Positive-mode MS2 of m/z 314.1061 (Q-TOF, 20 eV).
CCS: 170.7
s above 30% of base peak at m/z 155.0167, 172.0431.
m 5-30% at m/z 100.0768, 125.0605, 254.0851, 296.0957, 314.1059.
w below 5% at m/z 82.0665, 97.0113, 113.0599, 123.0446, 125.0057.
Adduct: [M+H]+
Formula: C14H19NO5S
Precursor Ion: C14H20NO5S+
Fragments: 296.0957 C14H18NO4S+, 254.0851 C12H16NO3S+, 172.0431 C7H10NO2S+, 155.0167 C7H7O2S+, 125.0605 C7H9O2+, 125.0057 C6H5OS+, 100.0768 C5H10NO+
Smiles: COCc1csc(C(=O)NC2(CC(=O)O)CCOCC2)c1
